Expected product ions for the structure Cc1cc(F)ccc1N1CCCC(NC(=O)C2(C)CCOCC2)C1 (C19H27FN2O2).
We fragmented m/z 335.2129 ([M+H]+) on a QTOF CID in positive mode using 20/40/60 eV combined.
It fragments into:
81.0701:7 84.0811:5 99.0806:11 109.0450:6 135.0480:3 136.0559:12 138.0718:6 148.0560:3 149.0638:4 150.0712:3 164.0875:8 177.0949:5 190.1027:3 192.1188:52 210.1478:14 335.2137:100
